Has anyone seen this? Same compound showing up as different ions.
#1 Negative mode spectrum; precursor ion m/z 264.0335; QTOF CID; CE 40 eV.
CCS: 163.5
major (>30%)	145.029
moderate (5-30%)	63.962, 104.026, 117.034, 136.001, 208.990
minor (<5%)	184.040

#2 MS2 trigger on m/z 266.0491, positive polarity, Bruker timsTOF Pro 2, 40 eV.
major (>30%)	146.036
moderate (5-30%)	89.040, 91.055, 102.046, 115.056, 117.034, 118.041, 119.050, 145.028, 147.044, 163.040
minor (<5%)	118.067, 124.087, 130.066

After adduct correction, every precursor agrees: 265.0408 from 264.0335 as [M-H]-, 265.0418 from 266.0491 as [M+H]+.
Formula: C12H11NO4S
Fragments: from the [M+H]+ precursor, 147.044 C9H7O2+; 146.036 C9H6O2+; 119.050 C8H7O+; 118.041 C8H6O+; 102.046 C8H6+
Smiles: C=CCNS(=O)(=O)c1ccc2oc(=O)ccc2c1
Name: 2-oxo-N-(prop-2-en-1-yl)-2H-chromene-6-sulfonamide
